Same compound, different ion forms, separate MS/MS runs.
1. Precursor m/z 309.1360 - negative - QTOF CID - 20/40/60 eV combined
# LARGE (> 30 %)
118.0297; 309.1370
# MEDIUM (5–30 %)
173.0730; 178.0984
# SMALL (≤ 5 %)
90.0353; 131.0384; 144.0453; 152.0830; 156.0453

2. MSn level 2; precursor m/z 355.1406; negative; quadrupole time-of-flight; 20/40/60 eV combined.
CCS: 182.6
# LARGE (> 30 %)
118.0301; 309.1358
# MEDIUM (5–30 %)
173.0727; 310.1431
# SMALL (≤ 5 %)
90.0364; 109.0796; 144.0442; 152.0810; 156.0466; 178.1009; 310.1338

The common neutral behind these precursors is 310.1433 from 309.1360 as [M-H]-, 310.1424 from 355.1406 as [M+HCOO]-.
1. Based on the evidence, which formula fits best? C17H18N4O2
2. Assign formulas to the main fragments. from the [M-H]- precursor, 178.0984 C9H12N3O-, 173.0730 C10H9N2O-, 152.0830 C7H10N3O-, 144.0453 C9H6NO-, 118.0297 C7H4NO-
3. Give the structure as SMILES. Cc1n[nH]c(C)c1CC(=O)N1CC(Oc2ccc(C#N)cc2)C1
